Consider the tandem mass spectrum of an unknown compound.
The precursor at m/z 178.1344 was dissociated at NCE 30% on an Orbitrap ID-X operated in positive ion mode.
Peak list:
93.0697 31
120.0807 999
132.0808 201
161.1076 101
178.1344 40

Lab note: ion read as [M+H]+, so M = 178.1344 - 1.0073 = 177.1271 Da.
Tolerance 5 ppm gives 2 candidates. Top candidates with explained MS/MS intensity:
C10H15N3 +3.0 ppm, 100%
C7H16FN3O -3.5 ppm, 0%
In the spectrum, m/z 120.0807 is attributed to C8H10N+ from C10H15N3, which C7H16FN3O cannot reproduce.
Going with C10H15N3 here - most fragments fit it, +3.0 ppm off, RDBE 5.
How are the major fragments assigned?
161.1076 C10H13N2+, loss of ammonia (H3N)
132.0808 C9H10N+, loss of CH6N2
120.0807 C8H10N+, loss of C2H6N2
93.0697 C7H9+, loss of C3H7N3
Cleavage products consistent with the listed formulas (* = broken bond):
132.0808 *C(C)=NCc1cccc(*)c1
120.0807 *Cc1cccc(CN)c1
Annotation: CC(N)=NCc1cccc(CN)c1, C10H15N3
Chemotaxonomic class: Benzene and substituted derivatives / Phenylmethylamines
